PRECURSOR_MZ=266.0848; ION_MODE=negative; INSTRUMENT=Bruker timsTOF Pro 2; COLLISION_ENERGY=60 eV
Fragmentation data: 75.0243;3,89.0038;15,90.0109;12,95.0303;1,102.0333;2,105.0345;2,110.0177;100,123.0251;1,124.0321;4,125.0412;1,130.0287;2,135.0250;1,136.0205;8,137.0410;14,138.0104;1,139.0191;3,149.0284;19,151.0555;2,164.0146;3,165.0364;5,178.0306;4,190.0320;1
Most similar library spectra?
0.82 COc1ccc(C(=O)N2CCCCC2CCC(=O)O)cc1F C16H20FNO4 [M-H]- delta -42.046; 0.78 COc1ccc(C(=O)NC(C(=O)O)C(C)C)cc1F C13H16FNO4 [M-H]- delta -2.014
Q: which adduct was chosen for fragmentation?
[M-H]-
Exact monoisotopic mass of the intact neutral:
267.0907
Give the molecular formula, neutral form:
C13H14FNO4
Please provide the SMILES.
COc1ccc(C(=O)N(CC(=O)O)C2CC2)cc1F
